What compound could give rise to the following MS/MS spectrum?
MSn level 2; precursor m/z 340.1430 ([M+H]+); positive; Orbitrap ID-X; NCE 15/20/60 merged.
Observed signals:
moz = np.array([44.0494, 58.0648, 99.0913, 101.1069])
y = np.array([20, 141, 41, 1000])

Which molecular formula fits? C14H21N5O3S. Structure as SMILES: CN1CCN(C(=O)Nc2ccc3c(c2)N(C)S(=O)(=O)N3C)CC1.
